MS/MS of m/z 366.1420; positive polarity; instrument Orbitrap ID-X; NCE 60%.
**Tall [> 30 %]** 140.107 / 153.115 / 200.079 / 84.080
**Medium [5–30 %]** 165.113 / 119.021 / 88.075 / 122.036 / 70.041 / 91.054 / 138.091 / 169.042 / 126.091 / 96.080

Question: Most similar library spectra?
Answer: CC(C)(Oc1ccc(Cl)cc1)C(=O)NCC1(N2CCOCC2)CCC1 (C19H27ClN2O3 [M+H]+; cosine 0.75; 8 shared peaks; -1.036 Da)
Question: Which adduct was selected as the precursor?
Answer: [M+Na]+
Question: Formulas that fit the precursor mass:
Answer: C10H25N5O6S (+0.7 ppm), C18H21N3O4 (-1.2 ppm), C13H24F3N3O2S (-3.9 ppm); 25 CHNOPSFCl formulas within 5 ppm
Question: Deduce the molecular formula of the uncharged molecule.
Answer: C18H21N3O4
Question: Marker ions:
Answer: 84.080 = tetrahydropyridinium (piperidine type)
Question: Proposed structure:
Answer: COc1ccccc1OCC(=O)N1CCCC(Oc2ncccn2)C1
